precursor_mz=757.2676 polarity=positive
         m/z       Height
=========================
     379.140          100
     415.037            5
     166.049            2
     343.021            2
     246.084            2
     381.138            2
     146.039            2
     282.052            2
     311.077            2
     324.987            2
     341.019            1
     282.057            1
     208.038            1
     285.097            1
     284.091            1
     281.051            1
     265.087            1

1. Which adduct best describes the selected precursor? [2M+H]+
2. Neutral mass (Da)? 378.1304
3. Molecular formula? C18H17F3N4O2
4. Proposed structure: CC(C)C#CC(=O)N1CCC(c2nc(-c3ccccn3)no2)(C(F)(F)F)C1
5. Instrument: Bruker timsTOF Pro 2
6. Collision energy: 20/40/60 eV combined
7. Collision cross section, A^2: 250.9
